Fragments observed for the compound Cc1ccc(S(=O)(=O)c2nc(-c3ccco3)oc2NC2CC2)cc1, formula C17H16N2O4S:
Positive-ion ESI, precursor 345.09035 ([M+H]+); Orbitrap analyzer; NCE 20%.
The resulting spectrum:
major (above 30% of base peak): 139.02075 [C7H7OS+]; 190.07326 [C10H10N2O2+]. moderate (5-30%): 69.05690; 95.01235; 123.02583; 161.03415 [C8H5N2O2+]; 189.06554 [C10H9N2O2+]; 196.07529; 345.09029 [C17H17N2O4S+]. minor (below 5%): 68.04906; 95.05994 [C5H7N2+]; 96.04394; 97.05183; 134.02323 [C7H4NO2+]; 161.07056 [C9H9N2O+]; 162.05453; 162.07831 [C9H10N2O+].
